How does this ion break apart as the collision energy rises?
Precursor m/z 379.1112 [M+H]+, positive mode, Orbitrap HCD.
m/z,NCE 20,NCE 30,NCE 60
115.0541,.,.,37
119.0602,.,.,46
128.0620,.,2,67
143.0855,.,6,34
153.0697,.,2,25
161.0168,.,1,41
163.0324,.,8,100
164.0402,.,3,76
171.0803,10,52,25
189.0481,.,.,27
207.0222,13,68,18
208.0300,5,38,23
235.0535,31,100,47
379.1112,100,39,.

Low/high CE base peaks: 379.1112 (C21H19N2O3S+) / 163.0324 (C8H7N2S+).
Formula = C21H18N2O3S
Smiles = O=C(O)Cn1c(SCCOc2cccc3ccccc23)nc2ccccc21
